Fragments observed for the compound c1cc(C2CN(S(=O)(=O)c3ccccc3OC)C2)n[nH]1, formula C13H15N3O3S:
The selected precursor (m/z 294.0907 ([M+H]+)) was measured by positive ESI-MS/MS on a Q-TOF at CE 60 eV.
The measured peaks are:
| m/z (Th) | norm. int. (%) |
| ----- | ----- |
| 77.040 | 100 |
| 79.042 | 3 |
| 79.055 | 6 |
| 80.051 | 10 |
| 81.046 | 3 |
| 92.026 | 7 |
| 93.045 | 5 |
| 94.053 | 4 |
| 95.050 | 4 |
| 95.061 | 19 |
| 105.045 | 5 |
| 107.061 | 8 |
Collision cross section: 161.9
